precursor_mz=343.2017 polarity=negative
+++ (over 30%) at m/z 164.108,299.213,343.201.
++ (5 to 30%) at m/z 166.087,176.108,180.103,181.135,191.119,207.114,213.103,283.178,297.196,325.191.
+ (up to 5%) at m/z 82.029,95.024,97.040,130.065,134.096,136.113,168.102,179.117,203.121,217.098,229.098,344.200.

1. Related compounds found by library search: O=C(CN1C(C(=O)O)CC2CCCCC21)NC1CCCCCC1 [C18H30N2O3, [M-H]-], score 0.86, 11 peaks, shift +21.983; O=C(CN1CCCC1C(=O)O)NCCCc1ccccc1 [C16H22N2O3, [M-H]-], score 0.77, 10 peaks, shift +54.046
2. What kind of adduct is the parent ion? [M-H]-
3. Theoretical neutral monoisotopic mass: 344.2100
4. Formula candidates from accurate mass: C20H28N2O3 (-3.0 ppm), C15H31F3N2OS (-5.6 ppm), C18H33O4P (-7.8 ppm); 27 CHNOPSFCl formulas within 10 ppm
5. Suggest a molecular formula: C20H28N2O3
6. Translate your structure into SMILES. O=C(CN1C(C(=O)O)CC2CCCCC21)NCCCc1ccccc1
7. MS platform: Bruker timsTOF Pro 2
8. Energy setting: 40 eV
9. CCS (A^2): 256.4
